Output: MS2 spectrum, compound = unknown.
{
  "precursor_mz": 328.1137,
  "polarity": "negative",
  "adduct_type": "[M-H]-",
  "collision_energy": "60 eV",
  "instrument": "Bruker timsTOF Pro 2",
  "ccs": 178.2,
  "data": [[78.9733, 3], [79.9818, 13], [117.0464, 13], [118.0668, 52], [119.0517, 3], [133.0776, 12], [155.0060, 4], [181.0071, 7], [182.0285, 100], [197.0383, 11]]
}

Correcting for [M-H]-, the parent compound comes out at 328.1137 + 1.0073 = 329.1210 Da.
Within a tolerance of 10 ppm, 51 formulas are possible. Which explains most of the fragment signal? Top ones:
C14H20FN3O3S +0.1 ppm, 100%
C16H24ClNO2S -2.0 ppm, 100%
C17H19N3O2S +3.6 ppm, 100%
C16H21ClFNO3 +4.8 ppm, 99%
C14H23N3O2S2 -6.7 ppm, 100%
C17H19N3O2S and C14H23N3O2S2 tie on the fragments. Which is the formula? C17H19N3O2S (+3.6 ppm, RDBE 10).
Fragment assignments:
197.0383 C8H9N2O2S-, loss of C9H9N
182.0285 C8H8NO2S-, loss of C9H10N2
155.0060 C6H5NO2S-, loss of C11H13N2
133.0776 C8H9N2-, loss of C9H9NO2S
118.0668 C8H8N-, loss of C9H10N2O2S
79.9818 H2NO2S-, loss of C17H16N2
Explained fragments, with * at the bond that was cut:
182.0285 *C(C)c1cccc(S(N)(=O)=O)c1
155.0060 *c1cccc(S(N)(=O)=O)c1
133.0776 *N(*)Cc1ccccc1C#N
118.0668 *Cc1ccccc1C#N
Our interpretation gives 3-(1-{[(2-cyanophenyl)methyl](methyl)amino}ethyl)benzene-1-sulfonamide (C17H19N3O2S): CC(c1cccc(S(N)(=O)=O)c1)N(C)Cc1ccccc1C#N
